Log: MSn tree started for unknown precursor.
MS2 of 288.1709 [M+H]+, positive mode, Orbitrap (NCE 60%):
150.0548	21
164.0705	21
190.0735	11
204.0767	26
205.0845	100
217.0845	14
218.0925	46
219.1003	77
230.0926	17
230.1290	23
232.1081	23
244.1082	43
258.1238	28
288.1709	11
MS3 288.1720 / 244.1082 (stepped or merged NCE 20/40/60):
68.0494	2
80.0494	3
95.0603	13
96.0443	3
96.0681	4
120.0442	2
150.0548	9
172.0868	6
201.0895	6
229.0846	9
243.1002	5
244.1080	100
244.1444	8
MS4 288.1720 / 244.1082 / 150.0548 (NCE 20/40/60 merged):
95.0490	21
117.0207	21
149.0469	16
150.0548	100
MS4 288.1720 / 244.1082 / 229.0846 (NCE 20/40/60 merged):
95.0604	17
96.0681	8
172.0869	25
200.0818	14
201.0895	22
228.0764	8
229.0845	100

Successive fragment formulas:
C16H22N3O2+, minus C3H8 gives C13H14N3O2+, minus CH3 gives C12H11N3O2+
- Neutral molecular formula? C16H21N3O2
- Resolved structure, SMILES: c1cc(-c2nnc3n2CCCCCC3)c(OC)cc1OC
